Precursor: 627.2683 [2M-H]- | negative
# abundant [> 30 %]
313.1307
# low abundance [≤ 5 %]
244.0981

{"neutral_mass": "314.1379", "formula": "C16H18N4O3", "fragments": "313.1307 C16H17N4O3-; 244.0981 C14H14NO3-", "name": "rac-(3R,4S)-4-phenyl-1-[3-(1H-1,2,3-triazol-1-yl)propanoyl]pyrrolidine-3-carboxylic acid", "smiles": "C1C(c2ccccc2)C(C(=O)O)CN1C(=O)CCn1ccnn1", "instrument": "Bruker timsTOF Pro 2", "collision_energy": "20 eV", "ccs": "248.1"}
